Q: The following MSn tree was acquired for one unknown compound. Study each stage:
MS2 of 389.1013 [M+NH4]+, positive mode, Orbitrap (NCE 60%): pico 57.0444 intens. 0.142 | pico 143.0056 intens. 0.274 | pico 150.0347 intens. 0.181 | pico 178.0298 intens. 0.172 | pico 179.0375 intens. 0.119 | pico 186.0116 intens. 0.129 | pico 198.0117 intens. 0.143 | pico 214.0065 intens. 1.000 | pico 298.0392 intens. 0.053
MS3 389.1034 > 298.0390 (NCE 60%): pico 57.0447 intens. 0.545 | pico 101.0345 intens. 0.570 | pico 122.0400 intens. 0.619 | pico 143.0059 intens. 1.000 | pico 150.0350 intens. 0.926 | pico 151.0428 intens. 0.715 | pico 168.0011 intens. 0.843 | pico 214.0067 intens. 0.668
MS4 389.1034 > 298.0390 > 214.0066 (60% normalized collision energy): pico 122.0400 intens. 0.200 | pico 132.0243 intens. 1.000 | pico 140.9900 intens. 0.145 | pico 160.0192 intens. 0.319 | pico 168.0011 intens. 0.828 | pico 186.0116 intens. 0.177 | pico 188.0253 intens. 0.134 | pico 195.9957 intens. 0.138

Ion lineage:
C15H19ClFN4O5+ -(C3H9NO2)-> C12H10ClFN3O3+
Formula	C15H15ClFN3O5
Smiles	CCOC(=O)C(C)Oc1cc(-n2c(=O)cnn(C)c2=O)c(F)cc1Cl
